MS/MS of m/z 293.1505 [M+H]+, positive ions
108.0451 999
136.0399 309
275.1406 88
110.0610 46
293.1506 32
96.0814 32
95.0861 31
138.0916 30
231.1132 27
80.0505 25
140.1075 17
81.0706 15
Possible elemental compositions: C12H21FN2O5 (-0.8 ppm), C15H20N2O4 (+3.1 ppm), C13H25FN2S2 (-3.7 ppm); 24 CHNOPSFCl formulas within 10 ppm
Determine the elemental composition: C15H20N2O4
The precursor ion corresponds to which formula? C15H21N2O4+
Top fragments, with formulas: 275.1406 C15H19N2O3+, 138.0916 C8H12NO+, 136.0399 C7H6NO2+, 110.0610 C6H8NO+, 108.0451 C6H6NO+, 96.0814 C6H10N+, 95.0861 C7H11+
Moieties: carboxylic acid; amide; pyridine; piperidine
Tentative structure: Cn1c(C(=O)N2CCCC(CCC(=O)O)C2)cccc1=O
Which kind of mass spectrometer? Bruker timsTOF Pro 2
CE: 40 eV
CCS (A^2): 163.1
